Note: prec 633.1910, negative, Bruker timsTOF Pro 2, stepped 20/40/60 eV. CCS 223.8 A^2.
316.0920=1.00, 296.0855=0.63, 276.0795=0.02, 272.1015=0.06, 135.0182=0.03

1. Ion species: [2M-H]-
2. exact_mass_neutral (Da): 317.0987
3. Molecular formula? C13H14F3N3O3
4. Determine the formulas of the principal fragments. 316.0920 C13H13F3N3O3-; 296.0855 C13H12F2N3O3-; 272.1015 C12H13F3N3O-
5. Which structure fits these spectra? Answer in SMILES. O=C(c1[nH]ncc1C(F)(F)F)N1CCC2(C(=O)O)CCCC12
